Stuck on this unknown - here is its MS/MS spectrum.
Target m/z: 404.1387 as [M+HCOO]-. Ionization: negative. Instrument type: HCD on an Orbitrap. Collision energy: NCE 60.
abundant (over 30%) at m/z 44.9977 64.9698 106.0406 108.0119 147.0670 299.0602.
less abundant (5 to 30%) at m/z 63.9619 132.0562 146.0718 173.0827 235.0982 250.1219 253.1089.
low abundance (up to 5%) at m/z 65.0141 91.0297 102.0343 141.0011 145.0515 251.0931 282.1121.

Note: [M+HCOO]- assumed; M = 404.1387 - 44.9982 = 359.1405 Da.
Formula: C17H21N5O2S, -3.1 ppm, RDBE 10 (one of 33 candidates at 5 ppm).
Fragment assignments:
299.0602 C14H11N4O2S-, loss of C4H11NO2
173.0827 C9H9N4-, loss of C9H13NO4S
147.0670 C7H7N4-, loss of C11H15NO4S
146.0718 C8H8N3-, loss of C10H14N2O4S
132.0562 C7H6N3-, loss of C11H16N2O4S
108.0119 C2H6NO2S-, loss of C16H16N4O2
64.9698 HO2S-, loss of C18H21N5O2
63.9619 O2S-, loss of C18H22N5O2
Conclusion: N,N-dimethyl-3-[1-({2-methylpyrazolo[1,5-a]pyrazin-4-yl}amino)ethyl]benzene-1-sulfonamide, C17H21N5O2S, N(C)(C)S(=O)(=O)c1cccc(C(C)Nc2nccn3nc(C)cc23)c1.
